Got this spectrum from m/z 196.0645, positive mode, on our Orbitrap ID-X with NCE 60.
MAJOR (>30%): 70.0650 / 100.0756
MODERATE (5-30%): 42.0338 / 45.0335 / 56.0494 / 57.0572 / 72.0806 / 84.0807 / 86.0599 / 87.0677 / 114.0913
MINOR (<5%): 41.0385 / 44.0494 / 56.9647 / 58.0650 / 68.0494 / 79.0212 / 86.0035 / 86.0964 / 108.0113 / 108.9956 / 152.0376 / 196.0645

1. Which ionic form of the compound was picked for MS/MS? [M+H]+
2. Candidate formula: C6H13NO4S
3. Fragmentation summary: 100.0756 C5H10NO+; 87.0677 C4H9NO+; 86.0599 C4H8NO+; 70.0650 C4H8N+; 57.0572 C3H7N+; 56.0494 C3H6N+; 45.0335 C2H5O+; 42.0338 C2H4N+
4. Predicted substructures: tertiary amine, sulfonic acid, morpholine
5. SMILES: O=S(=O)(O)CCN1CCOCC1
6. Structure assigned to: MES
